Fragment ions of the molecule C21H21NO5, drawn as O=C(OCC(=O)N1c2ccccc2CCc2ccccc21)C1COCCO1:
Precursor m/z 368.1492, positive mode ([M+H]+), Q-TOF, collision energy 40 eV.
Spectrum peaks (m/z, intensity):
87.044 467 C4H7O2+
180.081 81 C13H10N+
193.089 115 C14H11N+
196.112 214 C14H14N+
208.112 628 C15H14N+
218.097 105 C16H12N+
221.083 116
236.107 999 C16H14NO+
254.118 586 C16H16NO2+
Ion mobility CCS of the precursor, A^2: 182.5
